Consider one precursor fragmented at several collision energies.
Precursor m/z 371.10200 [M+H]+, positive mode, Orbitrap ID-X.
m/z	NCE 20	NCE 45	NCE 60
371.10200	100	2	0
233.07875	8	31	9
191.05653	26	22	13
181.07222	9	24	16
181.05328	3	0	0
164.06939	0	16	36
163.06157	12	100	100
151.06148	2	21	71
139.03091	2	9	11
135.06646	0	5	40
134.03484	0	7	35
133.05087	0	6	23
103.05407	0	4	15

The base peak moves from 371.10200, C17H16ClN6O2+, at the lowest energy to 163.06157, C7H7N4O+, at the highest.
Q: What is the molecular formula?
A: C17H15ClN6O2
Q: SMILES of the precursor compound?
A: Cn1cnc2ncn(Cc3nc(CCc4ccc(Cl)cc4)no3)c(=O)c21
